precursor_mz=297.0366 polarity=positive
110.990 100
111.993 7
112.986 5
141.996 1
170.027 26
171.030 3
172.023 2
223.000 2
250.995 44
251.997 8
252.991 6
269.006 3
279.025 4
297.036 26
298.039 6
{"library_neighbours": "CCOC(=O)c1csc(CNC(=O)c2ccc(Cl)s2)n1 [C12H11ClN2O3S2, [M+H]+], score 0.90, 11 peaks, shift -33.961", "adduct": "[M+H]+", "candidate_formulas": "C12H12N2O3S2 (+1.3 ppm), C10H14FO5PS (+3.3 ppm), C12H9FN2O4S (+8.8 ppm), C15H6ClFN4 (+9.5 ppm); 73 CHNOPSFCl formulas within 10 ppm", "formula": "C12H12N2O3S2", "neutral_losses": "H2O (water) to 279.025, C2H4 (ethylene) to 269.006, C2H6O (ethanol) to 250.995", "smiles": "CCOC(=O)c1csc(CNC(=O)c2ccsc2)n1", "instrument": "Bruker timsTOF Pro 2", "collision_energy": "20 eV", "ccs": "165.3"}
